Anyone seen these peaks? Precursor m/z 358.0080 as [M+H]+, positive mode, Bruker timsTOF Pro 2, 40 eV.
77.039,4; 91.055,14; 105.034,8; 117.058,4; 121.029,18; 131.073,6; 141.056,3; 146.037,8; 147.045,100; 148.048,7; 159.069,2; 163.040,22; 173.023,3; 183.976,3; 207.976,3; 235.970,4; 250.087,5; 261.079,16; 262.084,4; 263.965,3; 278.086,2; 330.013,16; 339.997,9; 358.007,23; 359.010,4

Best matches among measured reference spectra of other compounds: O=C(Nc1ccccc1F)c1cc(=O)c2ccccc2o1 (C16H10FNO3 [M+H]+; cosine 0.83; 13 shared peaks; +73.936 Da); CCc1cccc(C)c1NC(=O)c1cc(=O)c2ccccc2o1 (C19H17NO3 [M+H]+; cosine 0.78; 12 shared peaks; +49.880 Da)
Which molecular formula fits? C17H12BrNO3
Which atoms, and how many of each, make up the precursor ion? C17H13BrNO3+
Anyone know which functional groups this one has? amide; benzene ring; aryl bromide
Translate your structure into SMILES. Cc1cc(Br)ccc1NC(=O)c1cc(=O)c2ccccc2o1
